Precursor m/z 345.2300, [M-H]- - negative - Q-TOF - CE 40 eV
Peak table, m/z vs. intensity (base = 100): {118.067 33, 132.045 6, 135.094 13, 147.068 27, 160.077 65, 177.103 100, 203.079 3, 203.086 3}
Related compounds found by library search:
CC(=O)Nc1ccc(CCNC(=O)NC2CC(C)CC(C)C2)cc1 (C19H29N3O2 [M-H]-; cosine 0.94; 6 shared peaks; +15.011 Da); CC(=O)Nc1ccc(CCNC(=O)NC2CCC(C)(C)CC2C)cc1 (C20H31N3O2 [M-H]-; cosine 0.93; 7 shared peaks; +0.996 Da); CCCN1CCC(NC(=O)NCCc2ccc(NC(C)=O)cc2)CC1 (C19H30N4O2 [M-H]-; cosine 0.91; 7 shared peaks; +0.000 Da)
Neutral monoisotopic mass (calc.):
346.2369
Formula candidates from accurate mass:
C19H30N4O2 (+1.2 ppm), C19H38OS2 (+2.5 ppm), C14H31ClN8 (+3.6 ppm), C18H35ClN2O2 (-4.1 ppm), C14H30F4N4O (+4.9 ppm); 16 CHNOPSFCl formulas within 10 ppm
Best-fit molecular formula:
C19H30N4O2
Any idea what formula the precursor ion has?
C19H29N4O2-
Fragment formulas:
177.103 C10H13N2O-, 160.077 C10H10NO-, 118.067 C8H8N-
If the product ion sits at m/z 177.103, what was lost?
C9H16N2O
What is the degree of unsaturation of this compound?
7
Translate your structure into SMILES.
CC(=O)Nc1ccc(CCNC(=O)NCCN2CCCCC2C)cc1
Name:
N-{4-[2-({[2-(2-methylpiperidin-1-yl)ethyl]carbamoyl}amino)ethyl]phenyl}acetamide
